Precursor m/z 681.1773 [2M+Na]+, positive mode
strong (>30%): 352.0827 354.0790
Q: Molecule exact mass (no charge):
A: 329.0931
Q: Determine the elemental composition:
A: C17H16ClN3O2
Q: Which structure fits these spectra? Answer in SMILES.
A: c1cc(Cl)cc2cc(C(=O)N3CCCC3c3cc(C)on3)[nH]c12
Q: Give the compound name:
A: 5-chloro-2-[2-(5-methyl-1,2-oxazol-3-yl)pyrrolidine-1-carbonyl]-1H-indole
Q: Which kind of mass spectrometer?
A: Bruker timsTOF Pro 2
Q: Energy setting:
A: 40 eV
Q: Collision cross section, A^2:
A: 253.9
